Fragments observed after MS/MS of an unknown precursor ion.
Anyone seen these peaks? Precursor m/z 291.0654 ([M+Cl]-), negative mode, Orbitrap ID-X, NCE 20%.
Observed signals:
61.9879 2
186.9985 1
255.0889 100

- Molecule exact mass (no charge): 256.0960
- Parent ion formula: C13H12ClN4O2-
- Identify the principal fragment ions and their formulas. 255.0889 C13H11N4O2-
- Write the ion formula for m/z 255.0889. C13H11N4O2-
- So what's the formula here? C13H12N4O2
- how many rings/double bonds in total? 10
- Any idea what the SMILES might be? C1(=O)CCc2cc(C(=O)Nc3ccn[nH]3)ccc2N1
